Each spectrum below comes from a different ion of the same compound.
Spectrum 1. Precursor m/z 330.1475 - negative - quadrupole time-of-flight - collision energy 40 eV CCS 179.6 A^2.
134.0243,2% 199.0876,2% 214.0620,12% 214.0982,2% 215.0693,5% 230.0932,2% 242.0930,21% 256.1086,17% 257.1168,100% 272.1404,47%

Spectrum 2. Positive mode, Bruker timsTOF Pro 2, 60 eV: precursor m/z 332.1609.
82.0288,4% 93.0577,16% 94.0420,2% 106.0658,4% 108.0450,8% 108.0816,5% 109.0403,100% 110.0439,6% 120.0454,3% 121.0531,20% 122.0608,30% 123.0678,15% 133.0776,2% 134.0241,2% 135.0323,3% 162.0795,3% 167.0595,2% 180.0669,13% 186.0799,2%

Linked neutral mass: 331.1548 from 330.1475 as [M-H]-, 331.1536 from 332.1609 as [M+H]+
Determine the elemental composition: C17H21N3O4. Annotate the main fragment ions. from the [M-H]- precursor, 272.1404 C15H18N3O2-, 256.1086 C14H14N3O2-, 242.0930 C13H12N3O2-. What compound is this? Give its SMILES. Cc1nn(C(C)C)cc1C(=O)N(C)c1ccc(OCC(=O)O)cc1. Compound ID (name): 2-{4-[N-methyl-3-methyl-1-(propan-2-yl)-1H-pyrazole-4-amido]phenoxy}acetic acid.
